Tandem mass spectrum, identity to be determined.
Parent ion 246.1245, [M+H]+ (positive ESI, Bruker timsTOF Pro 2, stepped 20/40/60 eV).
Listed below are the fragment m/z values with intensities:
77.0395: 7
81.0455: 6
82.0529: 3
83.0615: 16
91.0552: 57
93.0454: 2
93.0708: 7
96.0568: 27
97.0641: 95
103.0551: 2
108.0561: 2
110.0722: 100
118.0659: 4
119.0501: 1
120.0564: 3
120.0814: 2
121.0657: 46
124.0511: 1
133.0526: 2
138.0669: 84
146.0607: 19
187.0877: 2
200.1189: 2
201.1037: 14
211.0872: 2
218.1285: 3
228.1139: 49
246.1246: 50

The [M+H]+ assignment implies a neutral mass of 246.1245 - 1.0073 = 245.1172 Da.
Exam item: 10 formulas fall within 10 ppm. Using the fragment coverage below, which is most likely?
C10H16FN3O3 -1.4 ppm, 67%
C13H15N3O2 +3.3 ppm, 77%
C8H16ClN7 +6.7 ppm, 64%
Record: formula C13H15N3O2; mass accuracy +3.3 ppm; RDBE 8; chosen by fragment support.
Given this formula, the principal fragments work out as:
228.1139 C13H14N3O+, loss of water (H2O)
146.0607 C9H8NO+, loss of C4H8N2O
138.0669 C6H8N3O+, loss of C7H8O
121.0657 C8H9O+, loss of C5H7N3O
110.0722 C5H8N3+, loss of C8H8O2
96.0568 C4H6N3+, loss of C9H10O2
91.0552 C7H7+, loss of C6H9N3O2
83.0615 C4H7N2+, loss of C9H9NO2
77.0395 C6H5+, loss of C7H11N3O2; phenyl
Parts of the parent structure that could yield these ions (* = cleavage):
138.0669 *CC(=O)Nc1cc(C)n[nH]1
121.0657 *COc1cccc(C)c1
96.0568 *Nc1cc(C)n[nH]1
91.0552 *c1cccc(C)c1
Solution: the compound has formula C13H15N3O2 and SMILES Cc1cccc(OCC(=O)Nc2cc(C)n[nH]2)c1.
